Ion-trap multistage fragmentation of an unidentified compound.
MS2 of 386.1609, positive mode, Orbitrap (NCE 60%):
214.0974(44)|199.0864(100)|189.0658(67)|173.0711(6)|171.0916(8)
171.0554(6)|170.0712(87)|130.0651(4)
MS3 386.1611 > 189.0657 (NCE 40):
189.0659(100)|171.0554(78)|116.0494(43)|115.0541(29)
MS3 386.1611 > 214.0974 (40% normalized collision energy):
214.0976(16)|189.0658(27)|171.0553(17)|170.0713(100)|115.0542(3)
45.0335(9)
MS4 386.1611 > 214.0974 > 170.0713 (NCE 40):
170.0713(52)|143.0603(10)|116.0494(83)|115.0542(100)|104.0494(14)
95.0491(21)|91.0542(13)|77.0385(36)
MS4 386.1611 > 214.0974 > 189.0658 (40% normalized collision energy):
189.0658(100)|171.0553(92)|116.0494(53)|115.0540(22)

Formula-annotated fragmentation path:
C22H20N5O2+ -(C10H8N2O)-> C12H12N3O+ -(C2H4O)-> C10H8N3+
adduct	[M+H]+
formula	C22H19N5O2
smiles	O=C(NCCn1nc(-c2ccccc2)ccc1=O)c1cc(-c2ccccc2)n[nH]1
